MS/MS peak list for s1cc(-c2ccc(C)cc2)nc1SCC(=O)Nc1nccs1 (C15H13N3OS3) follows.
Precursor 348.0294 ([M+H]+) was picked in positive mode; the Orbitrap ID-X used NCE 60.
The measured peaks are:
strong (>30%): 58.995 [C2H3S+] 101.017 [C3H5N2S+] 102.967 148.034 220.025 [C11H10NS2+]
medium (5-30%): 113.017 [C4H5N2S+] 149.042 161.042 176.053 [C10H10NS+] 178.998 193.014 218.010 [C11H8NS2+]
